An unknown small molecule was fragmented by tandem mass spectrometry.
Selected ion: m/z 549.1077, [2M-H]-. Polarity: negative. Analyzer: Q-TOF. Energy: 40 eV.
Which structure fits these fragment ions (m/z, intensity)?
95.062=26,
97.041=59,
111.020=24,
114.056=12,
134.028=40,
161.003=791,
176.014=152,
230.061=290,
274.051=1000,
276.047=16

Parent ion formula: C18H25N6O10S2-
What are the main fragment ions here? 161.003 C4H5N2O3S-; 134.028 C4H8NO2S-; 97.041 C4H5N2O-
Formula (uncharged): C9H13N3O5S
Please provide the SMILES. Cc1onc(N)c1S(=O)(=O)NC1CC(C(=O)O)C1
